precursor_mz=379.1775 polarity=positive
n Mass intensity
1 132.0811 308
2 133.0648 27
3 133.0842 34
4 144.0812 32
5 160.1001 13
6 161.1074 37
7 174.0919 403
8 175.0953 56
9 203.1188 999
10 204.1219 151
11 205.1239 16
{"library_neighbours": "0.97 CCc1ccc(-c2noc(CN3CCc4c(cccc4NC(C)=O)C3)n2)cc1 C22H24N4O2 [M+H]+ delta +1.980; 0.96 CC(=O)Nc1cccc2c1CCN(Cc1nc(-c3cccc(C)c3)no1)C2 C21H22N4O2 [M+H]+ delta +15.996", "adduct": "[M+H]+", "neutral_mass": "378.1692", "formula": "C21H22N4O3", "fragments": "203.1188 C12H15N2O+; 174.0919 C11H12NO+; 161.1074 C10H13N2+; 144.0812 C10H10N+; 132.0811 C9H10N+", "smiles": "c1cccc(-c2nnc(CN3CCc4c(cccc4NC(C)=O)C3)o2)c1OC", "name": "N-(2-{[5-(2-methoxyphenyl)-1,3,4-oxadiazol-2-yl]methyl}-1,2,3,4-tetrahydroisoquinolin-5-yl)acetamide", "instrument": "Bruker timsTOF Pro 2", "collision_energy": "40 eV", "ccs": "176.5"}
